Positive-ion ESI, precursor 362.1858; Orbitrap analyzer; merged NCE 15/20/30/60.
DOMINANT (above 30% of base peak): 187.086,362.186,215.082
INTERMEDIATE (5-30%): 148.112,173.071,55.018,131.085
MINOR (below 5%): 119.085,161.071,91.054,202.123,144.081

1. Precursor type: [M+H]+
2. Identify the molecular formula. C22H23N3O2
3. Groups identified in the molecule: amide, benzene ring, pyrimidine
4. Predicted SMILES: CC1CN(C(=O)CCCc2nc3ccccc3c(=O)[nH]2)Cc2ccccc21
